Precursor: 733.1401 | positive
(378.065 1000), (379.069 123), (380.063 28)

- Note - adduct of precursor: [2M+Na]+
- What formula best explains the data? C15H18ClN3O3S
- formula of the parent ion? C30H36Cl2N6NaO6S2+
- Instrument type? Bruker timsTOF Pro 2
- Which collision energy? 40 eV
- CCS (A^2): 254.4
